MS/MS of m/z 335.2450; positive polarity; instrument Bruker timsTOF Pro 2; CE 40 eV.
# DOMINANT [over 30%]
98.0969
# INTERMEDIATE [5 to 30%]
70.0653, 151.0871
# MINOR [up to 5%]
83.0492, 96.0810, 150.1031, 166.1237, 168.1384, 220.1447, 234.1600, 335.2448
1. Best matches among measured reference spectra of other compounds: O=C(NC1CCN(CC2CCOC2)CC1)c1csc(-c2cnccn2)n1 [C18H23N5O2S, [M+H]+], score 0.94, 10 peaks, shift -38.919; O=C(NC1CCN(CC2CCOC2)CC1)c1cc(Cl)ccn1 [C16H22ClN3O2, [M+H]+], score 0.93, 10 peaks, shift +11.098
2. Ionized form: [M+H]+
3. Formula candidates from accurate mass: C15H31FN4O3 (-0.9 ppm), C18H30N4O2 (+2.5 ppm), C17H35ClN2O2 (-2.9 ppm), C15H34N4O2S (-7.6 ppm), C13H28F2N8 (-8.3 ppm); 13 CHNOPSFCl formulas within 10 ppm
4. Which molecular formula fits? C18H30N4O2
5. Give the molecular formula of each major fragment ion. 151.0871 C8H11N2O+; 98.0969 C6H12N+; 70.0653 C4H8N+
6. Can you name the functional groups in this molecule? amide, tertiary amine, piperidine, pyrazole
7. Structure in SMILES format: CC(C)Cc1cc(C(=O)NC2CCN(CC3CCOC3)CC2)[nH]n1
